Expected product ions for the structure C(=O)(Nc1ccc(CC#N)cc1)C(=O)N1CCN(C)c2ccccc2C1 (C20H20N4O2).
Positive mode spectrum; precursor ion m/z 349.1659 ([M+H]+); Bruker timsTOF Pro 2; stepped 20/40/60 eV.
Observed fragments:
349.1664 (999) | 189.1033 (489) | 146.0972 (395) | 230.0932 (391) | 131.0695 (271) | 120.0814 (222) | 132.0814 (184) | 146.0845 (65) | 130.0658 (64) | 118.0655 (63) | 174.0796 (62) | 91.0547 (61)
CCS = 192.3
